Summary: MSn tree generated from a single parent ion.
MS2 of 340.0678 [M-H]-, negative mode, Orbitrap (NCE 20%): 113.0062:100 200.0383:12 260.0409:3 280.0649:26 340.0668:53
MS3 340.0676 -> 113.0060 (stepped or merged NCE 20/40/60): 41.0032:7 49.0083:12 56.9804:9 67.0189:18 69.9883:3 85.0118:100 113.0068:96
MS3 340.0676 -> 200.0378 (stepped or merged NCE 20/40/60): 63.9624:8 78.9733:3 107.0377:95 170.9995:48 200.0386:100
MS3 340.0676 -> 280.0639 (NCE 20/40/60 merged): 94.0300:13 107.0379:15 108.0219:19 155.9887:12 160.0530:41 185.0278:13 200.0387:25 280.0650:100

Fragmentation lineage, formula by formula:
C15H18NO4S2- -(C10H13NO3S)-> C5H5OS-
C15H18NO4S2- -(C7H8OS)-> C8H10NO3S-
C15H18NO4S2- -(C2H4S)-> C13H14NO4S-
formula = C15H19NO4S2
smiles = CCOc1ccc(S(=O)(=O)NCCSCc2ccco2)cc1
